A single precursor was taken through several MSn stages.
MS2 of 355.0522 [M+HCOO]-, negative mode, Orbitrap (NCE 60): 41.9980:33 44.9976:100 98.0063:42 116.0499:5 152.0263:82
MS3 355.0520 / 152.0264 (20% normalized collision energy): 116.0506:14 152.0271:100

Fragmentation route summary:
C15H16ClN2O4S-, minus C7H9NO4S gives C8H7ClN-
{"formula": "C14H15ClN2O2S", "smiles": "COC(CNC(=O)Nc1cccs1)c1ccccc1Cl"}
